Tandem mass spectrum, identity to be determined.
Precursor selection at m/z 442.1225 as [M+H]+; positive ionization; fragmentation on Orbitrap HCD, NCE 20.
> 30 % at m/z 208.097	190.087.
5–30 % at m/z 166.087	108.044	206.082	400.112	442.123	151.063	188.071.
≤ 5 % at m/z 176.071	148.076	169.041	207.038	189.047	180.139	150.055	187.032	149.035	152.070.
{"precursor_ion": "C19H19F3N3O6+", "fragments": "208.097 C11H14NO3+, 190.087 C11H12NO2+, 166.087 C9H12NO2+", "formula": "C19H18F3N3O6", "rdbe": "11", "smiles": "CC(=O)Nc1ccc(OCC(C)(O)C(=O)Nc2ccc([N+](=O)[O-])c(C(F)(F)F)c2)cc1", "name": "Andarine"}
